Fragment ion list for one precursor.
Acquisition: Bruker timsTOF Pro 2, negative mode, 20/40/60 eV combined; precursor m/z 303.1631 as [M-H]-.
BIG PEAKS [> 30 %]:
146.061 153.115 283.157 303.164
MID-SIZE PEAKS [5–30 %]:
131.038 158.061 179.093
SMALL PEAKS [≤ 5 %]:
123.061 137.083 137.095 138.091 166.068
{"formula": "C16H21FN4O", "smiles": "CC(C(=O)NCc1n[nH]c(C(C)(C)C)n1)c1ccccc1F"}
